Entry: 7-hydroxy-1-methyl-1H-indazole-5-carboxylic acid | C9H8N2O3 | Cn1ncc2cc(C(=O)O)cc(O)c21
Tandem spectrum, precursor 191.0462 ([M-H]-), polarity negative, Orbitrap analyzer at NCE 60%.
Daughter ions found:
44.998 / 0.02 CHO2-, 90.034 / 0.02, 93.034 / 0.08, 104.037 / 0.03 C6H4N2-, 105.021 / 0.09, 118.029 / 0.08 C7H4NO-, 132.032 / 1.00 C7H4N2O-, 145.040 / 0.02 C8H5N2O-
